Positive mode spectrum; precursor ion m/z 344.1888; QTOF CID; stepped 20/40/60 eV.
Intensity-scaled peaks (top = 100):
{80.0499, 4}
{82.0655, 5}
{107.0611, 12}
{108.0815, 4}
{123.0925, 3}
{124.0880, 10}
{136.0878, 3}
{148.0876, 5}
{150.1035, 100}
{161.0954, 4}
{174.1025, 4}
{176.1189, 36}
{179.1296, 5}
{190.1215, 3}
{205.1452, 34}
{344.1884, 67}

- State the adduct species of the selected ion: [M+H]+
- State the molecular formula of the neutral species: C18H22FN5O
- In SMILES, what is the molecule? Fc1ccc(NC(=O)CN2CCN(c3ncc(C)c(C)n3)CC2)cc1
- Name: 2-[4-(4,5-dimethylpyrimidin-2-yl)piperazin-1-yl]-N-(4-fluorophenyl)acetamide
